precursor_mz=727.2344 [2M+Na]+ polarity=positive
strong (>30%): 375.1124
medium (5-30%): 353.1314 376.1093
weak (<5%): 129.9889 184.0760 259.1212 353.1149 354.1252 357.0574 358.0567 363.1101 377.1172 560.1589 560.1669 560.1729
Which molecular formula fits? C20H17FN2O3. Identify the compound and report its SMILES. C=CCN1C(=O)c2ccc(C(=O)N(C)Cc3ccccc3F)cc2C1=O. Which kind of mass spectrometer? Bruker timsTOF Pro 2. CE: 40 eV. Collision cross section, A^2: 256.6.
